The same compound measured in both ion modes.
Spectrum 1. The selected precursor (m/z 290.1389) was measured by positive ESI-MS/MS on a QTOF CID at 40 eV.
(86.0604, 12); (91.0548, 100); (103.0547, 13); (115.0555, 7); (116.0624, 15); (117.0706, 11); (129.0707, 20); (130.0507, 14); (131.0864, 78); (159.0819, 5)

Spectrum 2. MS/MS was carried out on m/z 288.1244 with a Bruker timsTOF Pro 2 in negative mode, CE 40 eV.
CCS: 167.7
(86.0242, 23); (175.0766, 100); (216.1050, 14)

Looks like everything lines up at 289.1316 from 290.1389 as [M+H]+; 289.1317 from 288.1244 as [M-H]- neutral.
{"formula": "C16H19NO4", "fragments": "from the [M-H]- precursor, 216.1050 C13H14NO2-, 175.0766 C11H11O2-, 86.0242 C3H4NO2-", "smiles": "O=C(O)C1CN(C(=O)C2(Cc3ccccc3)CC2)CCO1"}
